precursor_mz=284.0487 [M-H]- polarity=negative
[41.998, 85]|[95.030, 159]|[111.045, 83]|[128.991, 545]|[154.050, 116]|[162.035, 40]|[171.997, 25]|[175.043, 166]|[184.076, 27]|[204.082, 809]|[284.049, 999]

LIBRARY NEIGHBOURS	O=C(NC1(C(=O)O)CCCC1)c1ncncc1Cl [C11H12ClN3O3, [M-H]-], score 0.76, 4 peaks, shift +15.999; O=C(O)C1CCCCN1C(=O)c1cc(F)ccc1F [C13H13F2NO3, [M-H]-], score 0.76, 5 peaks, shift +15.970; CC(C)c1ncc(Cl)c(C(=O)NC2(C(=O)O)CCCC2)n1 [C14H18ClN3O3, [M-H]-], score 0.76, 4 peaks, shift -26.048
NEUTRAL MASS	285.0568
CANDIDATE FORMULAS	C16H12ClNO2 (+1.1 ppm), C11H15ClF3NS (-2.1 ppm), C13H13ClFNO3 (-2.9 ppm); 19 CHNOPSFCl formulas within 5 ppm
FORMULA	C13H13ClFNO3
PRECURSOR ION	C13H12ClFNO3-
FRAGMENTS	204.082 C12H11FNO-, 154.050 C7H8NO3-, 128.991 C6H3ClF-, 95.030 C6H4F-, 41.998 CNO-
GROUPS	carboxylic acid; amide; benzene ring; aryl fluoride; aryl chloride
SMILES	O=C(NC1(C(=O)O)CCCC1)c1cccc(F)c1Cl
INSTRUMENT	Orbitrap ID-X
COLLISION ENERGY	NCE 30%
